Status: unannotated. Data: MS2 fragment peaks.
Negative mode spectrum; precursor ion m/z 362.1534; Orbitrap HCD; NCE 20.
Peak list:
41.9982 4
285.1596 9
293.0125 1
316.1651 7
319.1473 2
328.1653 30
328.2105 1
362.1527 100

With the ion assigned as [M-H]-, the free molecule has mass 362.1534 + 1.0073 = 363.1607.
Q: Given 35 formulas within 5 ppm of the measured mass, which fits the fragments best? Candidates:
C15H29ClF3NOS -1.0 ppm, 96%
C18H25N3O3S -2.7 ppm, 96%
C9H27FN7O3PS -3.0 ppm, 96%
Fragment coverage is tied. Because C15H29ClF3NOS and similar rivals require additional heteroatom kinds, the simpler C18H25N3O3S is chosen (-2.7 ppm; RDBE 8).
Taking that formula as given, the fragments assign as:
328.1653 C18H22N3O3-, loss of hydrogen sulfide (H2S)
316.1651 C17H22N3O3-, loss of CH2S
285.1596 C17H21N2O2-, loss of CH3NOS
41.9982 CNO-, loss of C17H24N2O2S; cyanate
Possible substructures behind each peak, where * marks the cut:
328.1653 *CC1NC(=O)NC1C(*)CCCCC(=O)NCCc1ccc(O)cc1
316.1651 *C(CCCCC(=O)NCCc1ccc(O)cc1)C1NC(=O)NC1*
Answer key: Biotinyl tyramide (C18H25N3O3S); SMILES O=C(CCCCC1SCC2NC(=O)NC21)NCCc1ccc(O)cc1
Alternative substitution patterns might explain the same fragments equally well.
